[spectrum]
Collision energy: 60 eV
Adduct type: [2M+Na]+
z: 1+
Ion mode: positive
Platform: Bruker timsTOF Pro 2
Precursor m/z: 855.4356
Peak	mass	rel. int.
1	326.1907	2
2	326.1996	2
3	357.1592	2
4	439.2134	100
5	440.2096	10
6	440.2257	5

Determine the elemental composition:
C22H32N4O2S
